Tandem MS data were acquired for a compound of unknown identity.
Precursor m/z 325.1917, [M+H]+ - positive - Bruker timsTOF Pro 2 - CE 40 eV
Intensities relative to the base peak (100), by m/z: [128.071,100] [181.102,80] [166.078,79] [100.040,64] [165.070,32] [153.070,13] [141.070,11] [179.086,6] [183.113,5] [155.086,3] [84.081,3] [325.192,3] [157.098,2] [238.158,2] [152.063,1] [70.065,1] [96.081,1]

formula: C20H24N2O2
smiles: O=C1OCCN1CCCN1CCCC1c1cccc2ccccc12
name: 3-{3-[2-(naphthalen-1-yl)pyrrolidin-1-yl]propyl}-1,3-oxazolidin-2-one
